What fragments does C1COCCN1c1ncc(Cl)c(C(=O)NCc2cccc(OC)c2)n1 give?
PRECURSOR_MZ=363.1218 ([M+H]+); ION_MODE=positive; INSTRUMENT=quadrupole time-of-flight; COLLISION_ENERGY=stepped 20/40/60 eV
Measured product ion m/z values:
dominant	121.0658
intermediate	77.0390 91.0549 363.1229
minor	78.0464 106.0419 241.0491
CCS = 190.4
